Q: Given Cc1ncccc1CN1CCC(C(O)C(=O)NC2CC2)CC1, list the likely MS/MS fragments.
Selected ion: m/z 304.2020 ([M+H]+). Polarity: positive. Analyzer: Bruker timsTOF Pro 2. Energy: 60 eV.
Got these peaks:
strong (>30%): 77.039 79.055 106.066
medium (5-30%): 78.034 82.065 93.058 108.081 114.093
weak (<5%): 65.039 80.049 89.039 96.082
CCS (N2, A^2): 170.3
